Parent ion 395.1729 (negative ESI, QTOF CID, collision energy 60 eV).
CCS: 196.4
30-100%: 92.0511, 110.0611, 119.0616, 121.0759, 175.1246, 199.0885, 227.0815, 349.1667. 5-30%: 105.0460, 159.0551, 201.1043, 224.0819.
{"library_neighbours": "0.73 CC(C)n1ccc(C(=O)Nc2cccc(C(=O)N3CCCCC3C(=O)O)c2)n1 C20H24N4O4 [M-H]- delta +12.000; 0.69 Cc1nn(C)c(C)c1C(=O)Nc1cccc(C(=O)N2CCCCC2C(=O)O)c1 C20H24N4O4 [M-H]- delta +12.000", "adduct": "[M-H]-", "formula": "C21H24N4O4", "fragments": "199.0885 C12H11N2O-, 175.1246 C11H15N2-, 121.0759 C7H9N2-, 119.0616 C7H7N2-, 92.0511 C6H6N-", "smiles": "Cn1nc(C(=O)Nc2cccc(C(=O)N3CCCCC3C(=O)O)c2)cc1C1CC1"}
